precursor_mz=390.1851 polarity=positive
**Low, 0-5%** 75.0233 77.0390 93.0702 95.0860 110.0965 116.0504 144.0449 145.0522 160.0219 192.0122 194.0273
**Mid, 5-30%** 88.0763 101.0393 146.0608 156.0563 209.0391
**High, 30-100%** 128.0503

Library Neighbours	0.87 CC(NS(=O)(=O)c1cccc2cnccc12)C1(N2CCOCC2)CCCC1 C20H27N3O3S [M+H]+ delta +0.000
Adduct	[M+H]+
Formula	C20H27N3O3S
Smiles	O=S(=O)(NCC1(N2CCOCC2)CCCCC1)c1cccc2cnccc12
Instrument	Bruker timsTOF Pro 2
Collision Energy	60 eV
Ccs	190.6
